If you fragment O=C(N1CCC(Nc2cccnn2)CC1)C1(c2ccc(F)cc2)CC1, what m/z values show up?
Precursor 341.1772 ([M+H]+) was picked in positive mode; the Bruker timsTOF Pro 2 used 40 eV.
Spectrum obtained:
**FAINT** 109.0454 [C7H6F+]
**MODERATE** 133.0453 [C9H6F+], 115.0548
**INTENSE** 135.0613 [C9H8F+]
